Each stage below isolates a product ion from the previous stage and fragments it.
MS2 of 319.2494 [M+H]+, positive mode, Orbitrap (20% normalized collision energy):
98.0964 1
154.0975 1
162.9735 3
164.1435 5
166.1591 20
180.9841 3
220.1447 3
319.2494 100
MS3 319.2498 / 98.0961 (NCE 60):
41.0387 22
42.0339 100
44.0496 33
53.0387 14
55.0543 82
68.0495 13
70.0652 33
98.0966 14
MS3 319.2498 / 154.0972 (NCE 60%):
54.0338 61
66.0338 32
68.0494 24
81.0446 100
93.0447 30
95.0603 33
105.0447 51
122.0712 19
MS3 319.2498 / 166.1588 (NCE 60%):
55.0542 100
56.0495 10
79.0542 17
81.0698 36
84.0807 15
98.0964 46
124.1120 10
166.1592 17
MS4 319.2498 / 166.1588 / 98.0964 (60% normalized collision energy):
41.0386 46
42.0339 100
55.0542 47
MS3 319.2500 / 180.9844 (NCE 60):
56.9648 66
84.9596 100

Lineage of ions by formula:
C18H31N4O+, minus C12H19N3O gives C6H12N+
C18H31N4O+, minus C11H19N gives C7H12N3O+
C18H31N4O+, minus C7H11N3O gives C11H20N+, minus C5H8 gives C6H12N+
Q: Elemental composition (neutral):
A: C18H30N4O
Q: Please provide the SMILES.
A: COCc1nc(C)cc(NC2CCN(CC3CCCC3)CC2)n1
